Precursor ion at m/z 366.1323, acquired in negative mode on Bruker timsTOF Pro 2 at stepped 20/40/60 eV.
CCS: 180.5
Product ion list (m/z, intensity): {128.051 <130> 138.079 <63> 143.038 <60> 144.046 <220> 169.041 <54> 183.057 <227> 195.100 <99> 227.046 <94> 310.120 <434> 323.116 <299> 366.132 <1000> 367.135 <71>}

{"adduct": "[M-H]-", "neutral_mass": "367.1393", "formula": "C17H17N7O3", "rdbe": "13", "groups": "amide, phenol, benzene ring, pyridine, pyrrolidine", "smiles": "O=C(NCC(=O)N1CCC(c2nn[nH]n2)C1)c1cnc2ccccc2c1O"}
